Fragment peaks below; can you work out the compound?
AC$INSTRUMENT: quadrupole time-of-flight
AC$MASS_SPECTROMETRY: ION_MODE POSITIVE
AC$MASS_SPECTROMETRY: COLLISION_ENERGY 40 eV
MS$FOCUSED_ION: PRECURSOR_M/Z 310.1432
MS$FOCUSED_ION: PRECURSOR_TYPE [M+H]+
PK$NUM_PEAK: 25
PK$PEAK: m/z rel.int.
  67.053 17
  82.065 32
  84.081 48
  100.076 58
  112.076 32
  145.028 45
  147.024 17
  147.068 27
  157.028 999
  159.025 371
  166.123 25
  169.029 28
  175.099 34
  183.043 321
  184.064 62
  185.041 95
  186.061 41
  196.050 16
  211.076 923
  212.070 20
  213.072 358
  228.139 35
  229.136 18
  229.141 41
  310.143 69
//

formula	C14H20ClN5O
smiles	C1C(N2CCCCC2=O)CCCN1c1ncnc(N)c1Cl
